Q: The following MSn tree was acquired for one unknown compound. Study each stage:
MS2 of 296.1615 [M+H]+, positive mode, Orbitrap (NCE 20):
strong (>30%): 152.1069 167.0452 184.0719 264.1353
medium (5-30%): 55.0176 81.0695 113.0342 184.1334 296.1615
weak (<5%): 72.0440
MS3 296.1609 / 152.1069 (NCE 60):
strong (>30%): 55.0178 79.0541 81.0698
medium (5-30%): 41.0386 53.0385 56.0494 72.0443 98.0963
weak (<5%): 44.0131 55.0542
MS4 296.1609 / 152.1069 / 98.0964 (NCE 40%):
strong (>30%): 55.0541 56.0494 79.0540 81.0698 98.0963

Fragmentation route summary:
C14H22N3O4+, minus C5H8N2O3 gives C9H14NO+, minus C3H2O gives C6H12N+
Q: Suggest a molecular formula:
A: C14H21N3O4
Q: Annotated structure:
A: COC1CCCC(NC(=O)CCn2cc[nH]c(=O)c2=O)C1
